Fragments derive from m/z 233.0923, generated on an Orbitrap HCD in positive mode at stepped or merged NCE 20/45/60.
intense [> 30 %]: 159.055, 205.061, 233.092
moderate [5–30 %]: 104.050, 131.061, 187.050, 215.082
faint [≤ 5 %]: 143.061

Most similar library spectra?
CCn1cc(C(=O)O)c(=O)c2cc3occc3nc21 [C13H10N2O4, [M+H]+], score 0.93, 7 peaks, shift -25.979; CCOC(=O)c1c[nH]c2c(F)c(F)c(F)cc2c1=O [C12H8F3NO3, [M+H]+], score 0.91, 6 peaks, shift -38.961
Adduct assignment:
[M+H]+
neutral_monoisotopic_mass:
232.0848
Formulas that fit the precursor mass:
C12H12N2O3 (+1.0 ppm), C9H13FN2O4 (-3.9 ppm), C8H16F3O2P (+4.4 ppm), C7H13ClN6O (+4.7 ppm); 7 CHNOPSFCl formulas within 5 ppm
Based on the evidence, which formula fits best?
C12H12N2O3
Chemical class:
Organoheterocyclic compounds > Diazanaphthalenes > Naphthyridines
NP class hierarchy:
Alkaloids; Nicotinic acid alkaloids; Pyridine alkaloids
Which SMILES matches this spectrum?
CCn1cc(C(=O)O)c(=O)c2ccc(C)nc21
Title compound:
nalidixic acid
